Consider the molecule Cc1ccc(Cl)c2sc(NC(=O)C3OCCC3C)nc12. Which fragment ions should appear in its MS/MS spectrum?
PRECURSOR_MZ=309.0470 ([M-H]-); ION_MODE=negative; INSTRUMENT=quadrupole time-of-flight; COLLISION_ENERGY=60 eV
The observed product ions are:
DOMINANT (>30%): 134.006 [C7H4NS-], 159.002 [C8H3N2S-], 161.017, 195.986, 196.995 [C8H6ClN2S-]
INTERMEDIATE (5-30%): 165.022, 169.984 [C7H5ClNS-], 197.978
MINOR (<5%): 145.992, 145.996, 160.011 [C8H4N2S-], 166.028, 197.990 [C10H2N2OS-]
CCS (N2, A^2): 171.1
